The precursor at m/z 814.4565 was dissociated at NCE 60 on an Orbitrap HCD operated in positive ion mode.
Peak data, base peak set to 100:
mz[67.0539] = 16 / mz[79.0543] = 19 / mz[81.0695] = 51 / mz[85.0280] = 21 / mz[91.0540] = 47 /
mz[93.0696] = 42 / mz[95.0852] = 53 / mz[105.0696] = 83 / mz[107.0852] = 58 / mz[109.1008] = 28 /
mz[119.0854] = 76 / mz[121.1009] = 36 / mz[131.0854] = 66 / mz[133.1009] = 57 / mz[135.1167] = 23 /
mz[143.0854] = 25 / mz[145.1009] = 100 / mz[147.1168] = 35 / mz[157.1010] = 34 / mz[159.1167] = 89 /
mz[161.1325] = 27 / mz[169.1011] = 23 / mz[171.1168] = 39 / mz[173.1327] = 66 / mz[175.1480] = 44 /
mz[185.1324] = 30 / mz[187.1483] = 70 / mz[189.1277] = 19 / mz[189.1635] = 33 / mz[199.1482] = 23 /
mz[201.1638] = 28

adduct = [M+NH4]+
neutral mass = 796.4245
formula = C41H64O15
fragments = 187.1483 C14H19+, 173.1327 C13H17+, 159.1167 C12H15+, 145.1009 C11H13+, 131.0854 C10H11+, 119.0854 C9H11+, 107.0852 C8H11+, 105.0696 C8H9+
smiles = CC1(C=O)CCC2(C(=O)OC3OC(CO)C(O)C(O)C3O)CCC3(C)C(=CCC4C5(C)CC(O)C(OC6OCC(O)C(O)C6O)C(C)(CO)C5CCC43C)C2C1
